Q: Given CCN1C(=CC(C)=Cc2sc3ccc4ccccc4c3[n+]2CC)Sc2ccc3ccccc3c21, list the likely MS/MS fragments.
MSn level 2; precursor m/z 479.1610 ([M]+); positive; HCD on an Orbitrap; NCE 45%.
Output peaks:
  peak_mz   rel_int
-------------------
 198.0371        35
 212.0535        12
 226.0683         7
 237.0611        52
 238.0682        12
 250.0684        11
 252.0844       100
 421.0846         7
